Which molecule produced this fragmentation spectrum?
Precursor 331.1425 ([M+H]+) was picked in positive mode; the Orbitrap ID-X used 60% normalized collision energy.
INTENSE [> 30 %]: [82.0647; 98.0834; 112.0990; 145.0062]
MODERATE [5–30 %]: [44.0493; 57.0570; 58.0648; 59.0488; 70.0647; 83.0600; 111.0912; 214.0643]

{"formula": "C13H22N4O4S", "groups": "amide; sulfonamide; pyrazole", "smiles": "CCOCC(=O)N1CCCN(S(=O)(=O)c2cnn(C)c2)CC1"}
